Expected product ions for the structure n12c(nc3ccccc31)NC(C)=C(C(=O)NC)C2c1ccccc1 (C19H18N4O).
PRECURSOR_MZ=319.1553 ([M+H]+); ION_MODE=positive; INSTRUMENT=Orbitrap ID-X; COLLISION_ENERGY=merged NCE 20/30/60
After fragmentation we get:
strong (>30%): 160.0506 288.1135 319.1555
medium (5-30%): 56.0495 120.0808 134.0713 145.0649 155.0491 155.0609 158.0714 186.0914 260.1186
weak (<5%): 132.0557 146.0714 262.1342 273.0902
